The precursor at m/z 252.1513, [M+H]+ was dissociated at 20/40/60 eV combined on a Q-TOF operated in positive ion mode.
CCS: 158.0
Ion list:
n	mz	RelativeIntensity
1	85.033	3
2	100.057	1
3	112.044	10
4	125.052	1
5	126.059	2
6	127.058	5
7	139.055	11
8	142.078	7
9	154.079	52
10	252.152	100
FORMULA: C13H18FN3O
SMILES: CCc1ncnc(N2CC3(CCOCC3)C2)c1F
